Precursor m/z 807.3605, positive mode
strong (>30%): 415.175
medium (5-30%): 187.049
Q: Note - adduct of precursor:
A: [2M+Na]+
Q: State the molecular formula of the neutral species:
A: C22H24N4O3
Q: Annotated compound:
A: (2S,3S)-2-(1-benzyl-1H-pyrazol-4-yl)-N-(1-ethyl-4-oxo-1,4-dihydropyridin-3-yl)oxolane-3-carboxamide
Q: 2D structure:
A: CCn1ccc(=O)c(NC(=O)C2CCOC2c2cnn(Cc3ccccc3)c2)c1
Q: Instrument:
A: Bruker timsTOF Pro 2
Q: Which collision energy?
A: 60 eV
Q: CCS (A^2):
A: 285.1
